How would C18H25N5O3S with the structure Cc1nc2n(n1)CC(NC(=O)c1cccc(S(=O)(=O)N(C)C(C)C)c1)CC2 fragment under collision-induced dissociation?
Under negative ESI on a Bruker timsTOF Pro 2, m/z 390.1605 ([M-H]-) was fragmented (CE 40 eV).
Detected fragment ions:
# INTENSE
136.044 [C4H10NO2S-],254.118,390.161 [C18H24N5O3S-]
# MODERATE
134.072 [C7H8N3-],177.078 [C8H9N4O-],348.114 [C15H18N5O3S-],212.076 [C10H14NO2S-],295.112 [C14H19N2O3S-]
# FAINT
139.994,213.034 [C8H9N2O3S-],255.081 [C11H15N2O3S-],64.971 [HO2S-]
CCS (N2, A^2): 196.6
